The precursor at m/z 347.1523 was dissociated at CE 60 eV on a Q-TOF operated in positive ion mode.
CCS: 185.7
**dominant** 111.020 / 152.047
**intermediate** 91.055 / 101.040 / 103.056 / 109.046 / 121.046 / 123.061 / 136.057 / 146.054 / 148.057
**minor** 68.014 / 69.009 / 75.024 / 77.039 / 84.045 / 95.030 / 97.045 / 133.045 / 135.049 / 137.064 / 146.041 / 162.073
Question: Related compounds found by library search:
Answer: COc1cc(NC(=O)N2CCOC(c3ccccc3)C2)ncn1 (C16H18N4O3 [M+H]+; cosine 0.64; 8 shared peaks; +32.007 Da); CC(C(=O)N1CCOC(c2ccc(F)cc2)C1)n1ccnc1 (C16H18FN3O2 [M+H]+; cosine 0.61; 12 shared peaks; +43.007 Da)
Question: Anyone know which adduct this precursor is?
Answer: [M+H]+
Question: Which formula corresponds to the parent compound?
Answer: C17H19FN4O3
Question: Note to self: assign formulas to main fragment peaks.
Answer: 148.057 C9H7FN+, 121.046 C8H6F+, 109.046 C7H6F+
Question: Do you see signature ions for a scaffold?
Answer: 109.046 = fluorobenzyl
Question: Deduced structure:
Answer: COc1cc(NC(=O)N2CC(C)OC(c3ccc(F)cc3)C2)ncn1
